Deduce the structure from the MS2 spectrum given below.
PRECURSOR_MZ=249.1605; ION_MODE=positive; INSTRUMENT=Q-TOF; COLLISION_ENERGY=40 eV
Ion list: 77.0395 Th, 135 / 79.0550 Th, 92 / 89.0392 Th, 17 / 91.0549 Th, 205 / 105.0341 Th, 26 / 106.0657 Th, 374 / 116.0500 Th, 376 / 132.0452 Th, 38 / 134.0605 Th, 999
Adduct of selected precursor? [M+H]+. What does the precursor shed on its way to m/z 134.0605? C6H13NO. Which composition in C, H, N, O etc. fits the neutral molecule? C14H20N2O2. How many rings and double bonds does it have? 6. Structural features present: amide, aniline nitrogen, benzene ring. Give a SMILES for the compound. CNc1ccccc1C(=O)NCC1CCCOC1.
